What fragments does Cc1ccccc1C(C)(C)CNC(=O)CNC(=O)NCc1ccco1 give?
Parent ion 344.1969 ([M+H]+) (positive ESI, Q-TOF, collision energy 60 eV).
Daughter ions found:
Intense [>30%]:
105.070
Moderate [5-30%]:
77.038 [C6H5+],79.054 [C6H7+],81.034 [C5H5O+],103.055,119.086 [C9H11+]
Faint [<5%]:
72.081 [C4H10N+],91.055 [C7H7+]
Collision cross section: 186.1
